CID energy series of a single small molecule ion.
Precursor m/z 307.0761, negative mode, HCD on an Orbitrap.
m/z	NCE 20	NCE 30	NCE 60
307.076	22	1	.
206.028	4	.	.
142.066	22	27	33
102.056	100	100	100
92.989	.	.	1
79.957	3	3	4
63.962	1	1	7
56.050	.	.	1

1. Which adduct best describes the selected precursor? [M-H]-
2. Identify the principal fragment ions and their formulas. 142.066 C10H8N-, 102.056 C4H8NO2-
3. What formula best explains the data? C14H16N2O4S
4. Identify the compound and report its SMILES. CC(C(=O)O)N(C)S(=O)(=O)Cc1cccc2cccnc12
